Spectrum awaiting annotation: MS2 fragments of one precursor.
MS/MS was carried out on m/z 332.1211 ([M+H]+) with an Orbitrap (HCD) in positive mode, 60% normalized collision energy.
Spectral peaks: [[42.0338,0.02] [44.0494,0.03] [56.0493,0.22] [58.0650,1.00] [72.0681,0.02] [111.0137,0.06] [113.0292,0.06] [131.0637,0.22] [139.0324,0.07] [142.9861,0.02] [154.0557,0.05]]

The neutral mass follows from [M+H]+ as 332.1211 - 1.0073 = 331.1138 Da.
Accurate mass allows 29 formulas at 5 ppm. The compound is C12H21N5O2S2 (+0.5 ppm, 5 rings plus double bonds).
Given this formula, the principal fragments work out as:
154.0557 C7H10N2S+, loss of C5H12N3O2S
139.0324 C6H7N2S+, loss of C6H15N3O2S
131.0637 C5H11N2S+, loss of C7H11N3O2S
113.0292 C5H7NS+, loss of C7H15N4O2S
111.0137 C5H5NS+, loss of C7H17N4O2S
58.0650 C3H8N+, loss of C9H14N4O2S2; dimethyliminium
56.0493 C3H6N+, loss of C9H16N4O2S2
44.0494 C2H6N+, loss of C10H16N4O2S2
Parts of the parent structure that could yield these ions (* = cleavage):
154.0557 *Cc1csc(CN(C)C)n1
139.0324 *c1csc(CN(C)C)n1
131.0637 *C=C(NC)NCCS*
113.0292 *Cc1csc(C*)n1
Final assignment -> Axid Ar, C12H21N5O2S2, N(CCSCc1csc(CN(C)C)n1)C(=C[N+](=O)[O-])NC
Molecule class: Azoles / Thiazoles
